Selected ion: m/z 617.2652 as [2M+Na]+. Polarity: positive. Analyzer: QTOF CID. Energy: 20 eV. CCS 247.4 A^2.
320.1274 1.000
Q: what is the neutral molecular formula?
C15H20FNO4
Which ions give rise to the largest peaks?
320.1274 C15H20FNNaO4+
